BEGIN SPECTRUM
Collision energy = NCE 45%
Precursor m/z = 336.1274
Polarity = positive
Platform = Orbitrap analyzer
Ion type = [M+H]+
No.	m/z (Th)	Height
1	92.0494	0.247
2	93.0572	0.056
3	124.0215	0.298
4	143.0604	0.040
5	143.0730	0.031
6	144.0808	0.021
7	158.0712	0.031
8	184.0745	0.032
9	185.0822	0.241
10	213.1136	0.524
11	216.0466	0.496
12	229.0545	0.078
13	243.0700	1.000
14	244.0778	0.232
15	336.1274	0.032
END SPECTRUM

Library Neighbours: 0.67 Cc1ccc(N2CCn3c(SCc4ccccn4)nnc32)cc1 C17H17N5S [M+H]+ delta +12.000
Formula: C18H17N5S
Fragments: 244.0778 C12H12N4S+; 243.0700 C12H11N4S+; 229.0545 C11H9N4S+; 216.0466 C10H8N4S+; 213.1136 C12H13N4+; 185.0822 C10H9N4+; 124.0215 C6H6NS+; 92.0494 C6H6N+
Smiles: CCn1c(SCc2cccnc2)nnc1-c1c[nH]c2ccccc12
